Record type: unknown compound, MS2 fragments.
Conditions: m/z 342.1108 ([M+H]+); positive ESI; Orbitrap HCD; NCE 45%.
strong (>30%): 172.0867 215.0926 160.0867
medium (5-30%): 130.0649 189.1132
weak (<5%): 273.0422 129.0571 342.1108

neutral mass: 341.1043
formula: C17H16ClN5O
groups: urea; benzene ring; pyridine; pyrazole; aryl chloride
smiles: Cn1nc(-c2ccccn2)cc1CNC(=O)Nc1ccccc1Cl
